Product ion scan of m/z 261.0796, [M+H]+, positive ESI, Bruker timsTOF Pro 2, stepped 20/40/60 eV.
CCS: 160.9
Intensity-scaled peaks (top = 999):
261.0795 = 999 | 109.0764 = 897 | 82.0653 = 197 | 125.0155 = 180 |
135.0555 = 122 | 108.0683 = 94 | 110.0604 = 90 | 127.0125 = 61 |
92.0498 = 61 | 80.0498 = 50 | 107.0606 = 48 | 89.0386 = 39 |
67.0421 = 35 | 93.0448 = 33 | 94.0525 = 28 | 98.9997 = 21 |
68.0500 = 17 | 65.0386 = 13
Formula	C14H13ClN2O
Smiles	O=C(Cc1ccc(Cl)cc1)Nc1cccnc1C
